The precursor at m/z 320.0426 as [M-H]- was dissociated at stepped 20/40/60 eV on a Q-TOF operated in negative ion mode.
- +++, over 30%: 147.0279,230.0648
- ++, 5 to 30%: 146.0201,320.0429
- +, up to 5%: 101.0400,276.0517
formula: C15H15NO3S2
smiles: Cc1c(C(=O)NC2(C(=O)O)CCSC2)sc2ccccc12
